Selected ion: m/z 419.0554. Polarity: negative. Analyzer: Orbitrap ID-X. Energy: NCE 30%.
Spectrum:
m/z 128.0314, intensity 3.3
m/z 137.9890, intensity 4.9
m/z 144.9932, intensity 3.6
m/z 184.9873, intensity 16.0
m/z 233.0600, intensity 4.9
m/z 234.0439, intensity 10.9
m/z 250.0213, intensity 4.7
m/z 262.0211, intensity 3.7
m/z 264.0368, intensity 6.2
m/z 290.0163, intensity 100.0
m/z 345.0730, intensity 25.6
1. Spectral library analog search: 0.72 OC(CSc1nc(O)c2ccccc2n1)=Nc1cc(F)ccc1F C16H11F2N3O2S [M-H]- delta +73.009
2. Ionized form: [M-H]-
3. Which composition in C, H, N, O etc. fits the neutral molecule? C19H15ClF2N4OS
4. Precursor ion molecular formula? C19H14ClF2N4OS-
5. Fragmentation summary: 290.0163 C13H9ClN3OS-; 264.0368 C12H11ClN3S-; 184.9873 C8H3F2OS-
6. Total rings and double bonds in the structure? 13
7. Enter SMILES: O=C(CSc1cc(NCc2ccc(Cl)cc2)ncn1)Nc1cc(F)ccc1F
